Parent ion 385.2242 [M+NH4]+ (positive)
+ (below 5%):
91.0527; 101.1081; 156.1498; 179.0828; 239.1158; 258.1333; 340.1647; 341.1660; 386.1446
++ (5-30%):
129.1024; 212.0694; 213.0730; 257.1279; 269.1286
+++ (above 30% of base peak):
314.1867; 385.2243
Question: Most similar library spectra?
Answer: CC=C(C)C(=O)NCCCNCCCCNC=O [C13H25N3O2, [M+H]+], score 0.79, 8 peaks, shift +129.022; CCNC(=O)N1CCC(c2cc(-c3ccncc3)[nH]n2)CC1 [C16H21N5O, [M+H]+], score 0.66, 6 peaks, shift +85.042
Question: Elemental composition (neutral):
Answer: C21H25N3O3
Question: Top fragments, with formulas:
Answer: 340.1647 C19H22N3O3+; 314.1867 C18H24N3O2+; 269.1286 C16H17N2O2+; 257.1279 C15H17N2O2+; 212.0694 C13H10NO2+; 129.1024 C6H13N2O+
Question: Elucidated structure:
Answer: CC(=O)N(C)C1CCN(C(=O)c2ccc(OCc3ccccc3)nc2)CC1
Question: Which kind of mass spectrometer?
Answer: Bruker timsTOF Pro 2
Question: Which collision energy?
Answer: 20 eV
Question: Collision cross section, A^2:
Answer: 203.1
